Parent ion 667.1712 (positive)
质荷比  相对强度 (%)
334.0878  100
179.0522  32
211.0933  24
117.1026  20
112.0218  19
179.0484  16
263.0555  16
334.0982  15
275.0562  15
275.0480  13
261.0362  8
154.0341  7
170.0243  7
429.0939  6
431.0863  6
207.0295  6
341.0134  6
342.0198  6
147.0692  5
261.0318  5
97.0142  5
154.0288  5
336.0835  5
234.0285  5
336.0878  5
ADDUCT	[2M+H]+
FORMULA	C12H19N3O4S2
FRAGMENTS	334.0878 C12H20N3O4S2+, 117.1026 C5H13N2O+, 112.0218 C5H6NS+
SMILES	CC(=O)NCc1ccc(S(=O)(=O)N(C)CC(=O)N(C)C)s1
INSTRUMENT	Bruker timsTOF Pro 2
COLLISION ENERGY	20/40/60 eV combined
CCS	235.4
